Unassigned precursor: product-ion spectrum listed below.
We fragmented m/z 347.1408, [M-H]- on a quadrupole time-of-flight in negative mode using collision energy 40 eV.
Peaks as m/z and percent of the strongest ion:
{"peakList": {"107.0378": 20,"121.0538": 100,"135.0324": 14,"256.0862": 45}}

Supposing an [M-H]- ion, M works out to 347.1408 + 1.0073 = 348.1481 Da.
10 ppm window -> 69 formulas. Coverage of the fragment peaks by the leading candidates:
C14H20N8OS 0.0 ppm, 100%
C15H26Cl2N4O -0.8 ppm, 100%
C18H21FN2O4 -1.3 ppm, 100%
C21H20N2O3 +2.0 ppm, 100%
C11H18F2N8O3 +3.1 ppm, 100%
Tie-break: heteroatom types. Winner C21H20N2O3 (+2.0 ppm, RDBE 13); runner-up C14H20N8OS needs more element kinds.
Top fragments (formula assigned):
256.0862 C14H12N2O3-, loss of C7H7
135.0324 C7H5NO2-, loss of C14H14NO
121.0538 C7H7NO-, loss of C14H12NO2
107.0378 C6H5NO-, loss of C15H14NO2
Substructures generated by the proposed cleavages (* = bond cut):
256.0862 *Oc1ccc(NC(=O)c2ccc(C)[nH]c2=O)c(C)c1
135.0324 *C(=O)c1ccc(C)[nH]c1=O
121.0538 *Nc1ccc(O*)cc1C
107.0378 *c1ccc(C)[nH]c1=O
Output: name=N-[4-(benzyloxy)-2-methylphenyl]-6-methyl-2-oxo-1,2-dihydropyridine-3-carboxamide; formula=C21H20N2O3; smiles=Cc1ccc(C(=O)Nc2ccc(OCc3ccccc3)cc2C)c(=O)[nH]1
